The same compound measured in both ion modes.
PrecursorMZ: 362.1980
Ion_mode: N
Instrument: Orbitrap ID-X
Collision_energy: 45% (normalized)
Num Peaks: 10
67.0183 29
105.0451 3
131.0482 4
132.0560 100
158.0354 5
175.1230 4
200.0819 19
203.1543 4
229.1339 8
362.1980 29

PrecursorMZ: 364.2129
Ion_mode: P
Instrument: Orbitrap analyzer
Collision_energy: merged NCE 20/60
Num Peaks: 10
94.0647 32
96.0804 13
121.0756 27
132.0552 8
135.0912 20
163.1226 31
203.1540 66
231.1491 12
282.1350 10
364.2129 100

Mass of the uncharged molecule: 363.2053 from 362.1980 as [M-H]-, 363.2056 from 364.2129 as [M+H]+.
formula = C21H25N5O
fragments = from the [M-H]- precursor, 229.1339 C14H17N2O-, 200.0819 C11H10N3O-, 158.0354 C8H4N3O-, 132.0560 C7H6N3-, 67.0183 C4H3O-
smiles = O=C(Nc1ccc2[nH]ncc2c1)C1CCn2c(cnc2C2CCCCC2)C1
